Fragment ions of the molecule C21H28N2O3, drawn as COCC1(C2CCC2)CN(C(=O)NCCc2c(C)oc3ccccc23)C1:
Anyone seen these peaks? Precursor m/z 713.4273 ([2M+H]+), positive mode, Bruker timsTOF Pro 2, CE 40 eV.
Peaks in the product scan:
high: [357.2184 [C21H29N2O3+]]
mid: [156.1390 [C9H18NO+],182.1187 [C10H16NO2+]]
low: [159.0813 [C11H11O+]]
